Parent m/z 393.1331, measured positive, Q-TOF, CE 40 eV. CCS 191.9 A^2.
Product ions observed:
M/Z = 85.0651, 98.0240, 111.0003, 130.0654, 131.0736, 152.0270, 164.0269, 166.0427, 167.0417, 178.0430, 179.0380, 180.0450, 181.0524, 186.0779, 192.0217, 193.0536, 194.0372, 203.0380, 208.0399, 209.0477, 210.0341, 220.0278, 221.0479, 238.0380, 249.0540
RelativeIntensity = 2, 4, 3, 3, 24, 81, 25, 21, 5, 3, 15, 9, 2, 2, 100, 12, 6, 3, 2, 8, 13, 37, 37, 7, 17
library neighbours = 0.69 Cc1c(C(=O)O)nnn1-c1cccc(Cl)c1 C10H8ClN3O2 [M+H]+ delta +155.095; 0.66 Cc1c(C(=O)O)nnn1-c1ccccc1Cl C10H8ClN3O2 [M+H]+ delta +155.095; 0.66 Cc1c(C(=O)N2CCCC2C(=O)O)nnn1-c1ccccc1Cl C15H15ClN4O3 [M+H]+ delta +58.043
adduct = [M+H]+
formula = C18H21ClN4O4
fragments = 249.0540 C11H10ClN4O+; 220.0278 C10H7ClN3O+; 98.0240 C4H4NO2+
smiles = Cc1c(C(=O)N(CCC(=O)O)C2CCOCC2)nnn1-c1ccccc1Cl
